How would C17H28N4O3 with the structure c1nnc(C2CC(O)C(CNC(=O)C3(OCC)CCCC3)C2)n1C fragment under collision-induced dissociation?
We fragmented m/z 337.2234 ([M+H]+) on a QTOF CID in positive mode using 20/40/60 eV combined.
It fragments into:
{337.2232, 100}(C17H29N4O3+) {319.2131, 9}(C17H27N4O2+) {291.1816, 27}(C15H23N4O2+) {273.1716, 20}(C15H21N4O+) {197.1404, 16}(C9H17N4O+) {179.1300, 21}(C9H15N4+) {162.1037, 54}(C9H12N3+) {95.0497, 11}(C6H7O+)
Ion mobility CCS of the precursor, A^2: 183.3
